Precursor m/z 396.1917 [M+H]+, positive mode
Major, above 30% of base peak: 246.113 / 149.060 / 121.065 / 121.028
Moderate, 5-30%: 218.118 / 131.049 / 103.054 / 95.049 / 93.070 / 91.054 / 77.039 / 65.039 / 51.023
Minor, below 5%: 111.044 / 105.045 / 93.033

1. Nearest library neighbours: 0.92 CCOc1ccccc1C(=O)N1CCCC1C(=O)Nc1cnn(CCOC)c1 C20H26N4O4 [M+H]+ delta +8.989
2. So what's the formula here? C22H25N3O4
3. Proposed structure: CCOc1ccccc1C(=O)N1CCCC1C(=O)Nc1cccc(C(=O)NC)c1
4. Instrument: Orbitrap ID-X, MSn scans merged into one pseudo-MS2
5. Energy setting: merged NCE 15/20/40/60
